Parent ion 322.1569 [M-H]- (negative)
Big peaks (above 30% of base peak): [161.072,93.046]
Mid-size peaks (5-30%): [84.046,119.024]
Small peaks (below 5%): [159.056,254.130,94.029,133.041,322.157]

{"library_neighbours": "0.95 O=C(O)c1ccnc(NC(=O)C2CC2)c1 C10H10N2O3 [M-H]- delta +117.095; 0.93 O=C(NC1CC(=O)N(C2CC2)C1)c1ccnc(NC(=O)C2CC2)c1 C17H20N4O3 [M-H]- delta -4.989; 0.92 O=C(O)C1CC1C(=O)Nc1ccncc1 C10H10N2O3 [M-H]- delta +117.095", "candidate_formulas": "C19H21N3O2 (+2.5 ppm), C9H22FN9OS (-3.2 ppm), C15H27ClFNO3 (-6.7 ppm); 28 CHNOPSFCl formulas within 10 ppm", "formula": "C19H21N3O2", "fragments": "161.072 C9H9N2O-, 159.056 C9H7N2O-, 119.024 C6H3N2O-, 93.046 C5H5N2-, 84.046 C4H6NO-", "smiles": "Cc1cc(C)cc(CNC(=O)c2ccnc(NC(=O)C3CC3)c2)c1", "instrument": "Bruker timsTOF Pro 2", "collision_energy": "40 eV", "ccs": "189.7"}
